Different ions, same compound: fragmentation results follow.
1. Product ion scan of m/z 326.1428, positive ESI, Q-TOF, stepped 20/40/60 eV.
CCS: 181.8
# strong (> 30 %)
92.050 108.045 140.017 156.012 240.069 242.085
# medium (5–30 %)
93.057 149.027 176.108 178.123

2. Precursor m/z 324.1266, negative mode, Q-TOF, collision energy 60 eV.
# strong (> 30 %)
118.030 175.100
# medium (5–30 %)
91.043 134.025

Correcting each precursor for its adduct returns 325.1355 from 326.1428 as [M+H]+, 325.1339 from 324.1266 as [M-H]-.
- Elemental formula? C16H23NO4S
- Peak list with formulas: from the [M-H]- precursor, 175.100 C11H13NO-; 118.030 C7H4NO-; 91.043 C6H5N-
- Tentative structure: CCC(C)C(=O)Nc1ccc(S(=O)(=O)CC2CCCO2)cc1
